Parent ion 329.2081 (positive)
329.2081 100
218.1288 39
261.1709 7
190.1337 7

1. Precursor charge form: [M+H]+
2. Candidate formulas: C17H24N6O (-1.0 ppm), C22H26F2 (+1.7 ppm), C12H24F4N6 (+2.9 ppm), C14H25FN6O2 (-4.5 ppm); 11 CHNOPSFCl formulas within 5 ppm
3. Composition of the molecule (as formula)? C17H24N6O
4. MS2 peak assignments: 261.1709 C14H21N4O+, 218.1288 C12H16N3O+, 190.1337 C11H16N3+
5. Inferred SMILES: Cc1cc(C)nc(N2CCC(C(=O)NCCn3cccn3)CC2)n1
6. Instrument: Orbitrap ID-X
7. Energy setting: 20% (normalized)
